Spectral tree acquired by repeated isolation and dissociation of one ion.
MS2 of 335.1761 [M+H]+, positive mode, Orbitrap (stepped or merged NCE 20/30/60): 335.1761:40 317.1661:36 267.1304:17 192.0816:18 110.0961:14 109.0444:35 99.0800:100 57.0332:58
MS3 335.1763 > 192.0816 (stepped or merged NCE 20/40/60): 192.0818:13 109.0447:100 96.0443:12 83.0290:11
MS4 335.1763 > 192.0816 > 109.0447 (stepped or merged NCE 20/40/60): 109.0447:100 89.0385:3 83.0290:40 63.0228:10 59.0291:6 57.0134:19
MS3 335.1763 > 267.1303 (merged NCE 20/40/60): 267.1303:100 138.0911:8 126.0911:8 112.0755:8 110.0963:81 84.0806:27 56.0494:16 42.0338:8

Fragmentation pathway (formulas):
C18H24FN2O3+ -(C7H13NO2)-> C11H11FNO+ -(C4H5NO)-> C7H6F+
C18H24FN2O3+ -(CH8O3)-> C17H16FN2+
Formula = C18H23FN2O3
Smiles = CC1(C(=O)NC2CCN(Cc3ccc(F)cc3)C2=O)CCCOC1
